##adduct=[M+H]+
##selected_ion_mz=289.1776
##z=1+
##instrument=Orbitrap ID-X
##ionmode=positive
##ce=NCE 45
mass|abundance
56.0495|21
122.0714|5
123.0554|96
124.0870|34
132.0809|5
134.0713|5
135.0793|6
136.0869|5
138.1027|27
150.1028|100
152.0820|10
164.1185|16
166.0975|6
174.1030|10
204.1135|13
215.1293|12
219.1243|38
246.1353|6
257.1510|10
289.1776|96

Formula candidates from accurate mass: C14H20N6O (+1.6 ppm), C13H24F4O2 (-3.2 ppm), C14H28N2S2 (+3.2 ppm), C13H25ClN4O (-4.7 ppm); 8 CHNOPSFCl formulas within 5 ppm. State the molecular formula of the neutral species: C14H20N6O. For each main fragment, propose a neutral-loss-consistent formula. 257.1510 C13H17N6+; 204.1135 C11H14N3O+; 164.1185 C9H14N3+; 150.1028 C8H12N3+; 138.1027 C7H12N3+; 124.0870 C6H10N3+; 123.0554 C6H7N2O+; 56.0495 C3H6N+. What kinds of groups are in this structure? methoxy, piperidine, pyrimidine. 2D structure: c1nnc(C2CCN(c3cc(C)nc(OC)n3)CC2)n1C.
